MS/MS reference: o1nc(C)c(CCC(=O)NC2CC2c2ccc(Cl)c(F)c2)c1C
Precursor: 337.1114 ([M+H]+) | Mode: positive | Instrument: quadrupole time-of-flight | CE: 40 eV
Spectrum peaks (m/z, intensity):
- +++ [> 30 %]: 110.0605 [C6H8NO+] 133.0453 [C9H6F+] 134.0530 [C9H7F+] 143.0064 [C7H5ClF+] 169.0221 [C9H7ClF+] 186.0484 [C9H10ClFN+]
- ++ [5–30 %]: 82.0657 [C5H8N+] 152.0712 [C8H10NO2+]
CCS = 184.1
